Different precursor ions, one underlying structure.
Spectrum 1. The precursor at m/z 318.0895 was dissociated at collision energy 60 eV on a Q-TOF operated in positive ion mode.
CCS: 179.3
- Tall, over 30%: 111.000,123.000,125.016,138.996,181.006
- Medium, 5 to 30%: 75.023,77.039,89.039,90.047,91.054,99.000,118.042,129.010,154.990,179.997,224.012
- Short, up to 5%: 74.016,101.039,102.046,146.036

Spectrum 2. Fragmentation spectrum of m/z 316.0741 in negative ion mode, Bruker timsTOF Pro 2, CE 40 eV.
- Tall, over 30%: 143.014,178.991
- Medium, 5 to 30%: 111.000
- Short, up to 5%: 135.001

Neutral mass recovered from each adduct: 317.0822 from 318.0895 as [M+H]+; 317.0814 from 316.0741 as [M-H]-.
- Candidate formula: C17H16ClNO3
- Which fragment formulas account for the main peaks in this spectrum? from the [M+H]+ precursor, 224.012 C10H7ClNO3+; 181.006 C9H6ClO2+; 179.997 C9H5ClO2+; 125.016 C7H6Cl+; 77.039 C6H5+
- In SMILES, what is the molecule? O=C(NC(C1CC1)C1CC1)c1cc(=O)c2cc(Cl)ccc2o1
- Name: 6-chloro-N-(dicyclopropylmethyl)-4-oxo-4H-chromene-2-carboxamide
